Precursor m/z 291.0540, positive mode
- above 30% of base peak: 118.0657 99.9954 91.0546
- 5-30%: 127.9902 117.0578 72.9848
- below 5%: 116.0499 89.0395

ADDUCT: [M+H]+
CANDIDATE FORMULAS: C10H12FN2O5P (-0.2 ppm), C13H3FN8 (+0.9 ppm), C14H11ClN2O3 (+3.1 ppm), C10H15ClF3O2P (+5.8 ppm); 59 CHNOPSFCl formulas within 10 ppm
FORMULA: C14H11ClN2O3
FRAGMENTS: 127.9902 C5H3ClNO+, 118.0657 C8H8N+, 117.0578 C8H7N+, 99.9954 C4H3ClN+, 91.0546 C7H7+
DIAGNOSTIC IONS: 91.0546 = benzyl/tropylium
SMILES: N1(C(=O)c2cc(Cl)c[nH]2)CC(C(=O)O)c2ccccc21
NAME: 1-(4-chloro-1H-pyrrole-2-carbonyl)-2,3-dihydro-1H-indole-3-carboxylic acid
INSTRUMENT: Bruker timsTOF Pro 2
COLLISION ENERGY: 60 eV
CCS: 161.9
